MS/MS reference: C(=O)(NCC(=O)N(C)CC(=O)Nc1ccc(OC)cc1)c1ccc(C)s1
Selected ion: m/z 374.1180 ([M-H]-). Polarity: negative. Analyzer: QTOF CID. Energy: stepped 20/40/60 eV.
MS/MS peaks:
134.0249 100
178.0748 37
180.0126 18
193.0982 66
225.0696 14
251.0495 59
303.0818 26
374.1180 62
